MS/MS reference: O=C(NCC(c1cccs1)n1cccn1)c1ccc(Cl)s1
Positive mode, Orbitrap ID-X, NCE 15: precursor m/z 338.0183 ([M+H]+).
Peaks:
+ (≤ 5 %) | 152.016 / 185.977
++ (5–30 %) | 110.990 / 144.951
+++ (> 30 %) | 269.981
